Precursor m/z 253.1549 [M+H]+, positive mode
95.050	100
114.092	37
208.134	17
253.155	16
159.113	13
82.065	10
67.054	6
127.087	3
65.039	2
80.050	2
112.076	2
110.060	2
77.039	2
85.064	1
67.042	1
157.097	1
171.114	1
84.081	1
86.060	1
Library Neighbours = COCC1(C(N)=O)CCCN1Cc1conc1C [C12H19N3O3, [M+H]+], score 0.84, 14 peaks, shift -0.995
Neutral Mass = 252.1474
Candidate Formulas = C13H20N2O3 (+0.9 ppm), C11H25O4P (-5.6 ppm), C13H20F4 (-9.9 ppm); 10 CHNOPSFCl formulas within 10 ppm
Formula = C13H20N2O3
Fragments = 208.134 C12H18NO2+, 159.113 C7H15N2O2+, 127.087 C6H11N2O+, 114.092 C6H12NO+, 95.050 C6H7O+, 82.065 C5H8N+, 67.054 C5H7+
Neutral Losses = CH3NO (formamide (or NH3 + CO)) to 208.134
Smiles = COCC1(C(N)=O)CCCN1Cc1occc1C
Instrument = Bruker timsTOF Pro 2
Collision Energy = 20/40/60 eV combined
Ccs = 156.4
